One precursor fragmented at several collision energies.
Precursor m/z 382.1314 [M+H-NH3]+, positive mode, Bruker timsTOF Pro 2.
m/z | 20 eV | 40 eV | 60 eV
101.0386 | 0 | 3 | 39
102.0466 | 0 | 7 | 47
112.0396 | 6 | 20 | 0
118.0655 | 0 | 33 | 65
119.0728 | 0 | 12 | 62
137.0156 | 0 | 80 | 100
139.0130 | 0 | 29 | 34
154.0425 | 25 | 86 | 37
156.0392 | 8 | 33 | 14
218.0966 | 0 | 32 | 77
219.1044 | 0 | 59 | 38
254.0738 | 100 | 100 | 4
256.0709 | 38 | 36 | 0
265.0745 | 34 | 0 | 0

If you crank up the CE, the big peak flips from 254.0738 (C16H13ClN+) to 137.0156 (C8H6Cl+).
1. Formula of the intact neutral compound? C21H23ClN4O2
2. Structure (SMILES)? NC(=O)NCCCC(=O)NCC(c1ccccc1Cl)c1c[nH]c2ccccc12
